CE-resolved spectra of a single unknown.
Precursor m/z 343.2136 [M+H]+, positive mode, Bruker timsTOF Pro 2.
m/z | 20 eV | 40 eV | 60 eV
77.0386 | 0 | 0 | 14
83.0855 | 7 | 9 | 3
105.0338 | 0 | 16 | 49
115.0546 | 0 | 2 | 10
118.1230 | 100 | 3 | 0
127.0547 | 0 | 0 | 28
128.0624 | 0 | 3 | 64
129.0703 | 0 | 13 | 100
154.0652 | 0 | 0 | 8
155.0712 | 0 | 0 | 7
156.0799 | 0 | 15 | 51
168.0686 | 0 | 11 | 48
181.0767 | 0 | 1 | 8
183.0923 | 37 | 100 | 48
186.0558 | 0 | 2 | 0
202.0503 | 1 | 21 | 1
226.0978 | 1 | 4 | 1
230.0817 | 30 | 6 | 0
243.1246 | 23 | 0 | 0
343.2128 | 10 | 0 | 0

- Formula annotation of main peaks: 243.1246 C13H15N4O+; 183.0923 C12H11N2+; 168.0686 C11H8N2+; 118.1230 C6H16NO+; 77.0386 C6H5+
- Top-ranked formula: C19H26N4O2
- Connectivity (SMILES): CCCC(C)(CO)NC(=O)NC(C)c1ccc(-c2cncnc2)cc1
